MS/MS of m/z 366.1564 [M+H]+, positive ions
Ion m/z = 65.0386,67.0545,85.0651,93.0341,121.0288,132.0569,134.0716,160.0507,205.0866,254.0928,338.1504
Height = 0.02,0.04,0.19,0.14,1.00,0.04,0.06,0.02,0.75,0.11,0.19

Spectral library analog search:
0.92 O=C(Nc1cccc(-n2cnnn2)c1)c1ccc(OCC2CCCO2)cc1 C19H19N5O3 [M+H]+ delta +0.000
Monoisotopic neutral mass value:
365.1488
Neutral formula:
C19H19N5O3
Looking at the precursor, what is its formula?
C19H20N5O3+
Write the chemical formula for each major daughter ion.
205.0866 C12H13O3+, 121.0288 C7H5O2+, 93.0341 C6H5O+, 85.0651 C5H9O+, 67.0545 C5H7+
Determine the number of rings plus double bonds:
13
SMILES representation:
O=C(Nc1ccc(-n2cnnn2)cc1)c1ccc(OCC2CCCO2)cc1
Which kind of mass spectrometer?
Bruker timsTOF Pro 2
Energy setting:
stepped 20/40/60 eV
CCS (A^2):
210.1
